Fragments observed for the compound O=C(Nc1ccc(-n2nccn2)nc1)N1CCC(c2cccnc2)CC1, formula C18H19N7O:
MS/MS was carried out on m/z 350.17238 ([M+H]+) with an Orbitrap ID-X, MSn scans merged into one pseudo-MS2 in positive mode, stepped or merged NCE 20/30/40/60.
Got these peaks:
m/z (Th) = 82.02866,106.03987,107.02389,134.03477,137.03446,161.04564,163.12284,188.05662
int = 18,20,15,30,20,56,34,100
